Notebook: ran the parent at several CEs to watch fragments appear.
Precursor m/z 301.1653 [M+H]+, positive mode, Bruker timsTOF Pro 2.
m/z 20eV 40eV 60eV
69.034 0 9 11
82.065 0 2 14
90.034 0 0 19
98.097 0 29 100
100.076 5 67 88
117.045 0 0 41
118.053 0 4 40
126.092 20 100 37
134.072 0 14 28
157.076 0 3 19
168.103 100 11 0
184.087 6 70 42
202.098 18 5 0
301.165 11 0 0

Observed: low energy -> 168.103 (C9H14NO2+) base peak; high energy -> 98.097 (C6H12N+) base peak.
{"fragments": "202.098 C11H12N3O+; 184.087 C11H10N3+; 168.103 C9H14NO2+; 134.072 C7H8N3+; 126.092 C7H12NO+; 118.053 C7H6N2+; 117.045 C7H5N2+; 100.076 C5H10NO+", "formula": "C16H20N4O2", "smiles": "CC(CC(=O)Nc1cccc2[nH]cnc12)N1CCCCC1=O", "name": "N-(1H-1,3-benzodiazol-4-yl)-3-(2-oxopiperidin-1-yl)butanamide"}
